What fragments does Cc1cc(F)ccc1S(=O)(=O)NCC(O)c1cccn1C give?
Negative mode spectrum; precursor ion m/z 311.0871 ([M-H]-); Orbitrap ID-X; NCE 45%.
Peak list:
m/z,Int.
64.9697,2.8
109.0452,37.0
124.0561,3.8
173.0069,100.0
188.0177,99.7
212.0178,5.2
230.0283,9.1
311.0863,3.0
